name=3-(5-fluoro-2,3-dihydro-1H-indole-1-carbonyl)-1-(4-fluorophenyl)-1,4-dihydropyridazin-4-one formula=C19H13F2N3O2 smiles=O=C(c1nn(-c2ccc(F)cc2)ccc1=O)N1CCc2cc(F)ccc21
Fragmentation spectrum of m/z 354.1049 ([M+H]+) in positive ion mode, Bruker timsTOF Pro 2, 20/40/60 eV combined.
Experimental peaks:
107.030[84] <C7H4F+>
134.041[410]
160.044[143]
161.051[72] <C9H6FN2+>
189.047[874]
217.042[368] <C11H6FN2O2+>
354.105[999] <C19H14F2N3O2+>
